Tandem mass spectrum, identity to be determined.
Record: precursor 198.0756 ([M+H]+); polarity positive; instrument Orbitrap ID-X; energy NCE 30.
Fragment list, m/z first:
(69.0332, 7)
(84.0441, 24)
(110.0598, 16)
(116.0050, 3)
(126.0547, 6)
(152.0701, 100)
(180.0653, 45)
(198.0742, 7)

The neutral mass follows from [M+H]+ as 198.0756 - 1.0073 = 197.0683 Da.
3 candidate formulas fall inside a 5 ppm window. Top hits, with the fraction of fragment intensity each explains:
C7H13F2NOS -1.4 ppm, 38%
C9H11NO4 -2.5 ppm, 98%
C10H12FNS +4.4 ppm, 0%
m/z 152.0701 cannot arise from C7H13F2NOS, but from C9H11NO4 it is readily C8H10NO2+.
Fragments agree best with C9H11NO4, which has 5 rings plus double bonds and a -2.5 ppm error.
Interpretation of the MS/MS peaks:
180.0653 C9H10NO3+, loss of water (H2O)
152.0701 C8H10NO2+, loss of formic acid (or H2O + CO) (CH2O2)
126.0547 C6H8NO2+, loss of C3H4O2
110.0598 C6H8NO+, loss of C3H4O3
84.0441 C4H6NO+, loss of C5H6O3
Bond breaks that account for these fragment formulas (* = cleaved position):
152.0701 *C(C)n1c(C)cc(O)cc1=O
126.0547 *n1c(C)cc(O)cc1=O
110.0598 *c1cc(C)n(*)c(=O)c1
What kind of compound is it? Organic acids and derivatives > Carboxylic acids and derivatives
Which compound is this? 2-(4-hydroxy-6-methyl-2-oxopyridin-1(2H)-yl)propanoic acid, C9H11NO4, SMILES n1(C(C)C(=O)O)c(C)cc(O)cc1=O.
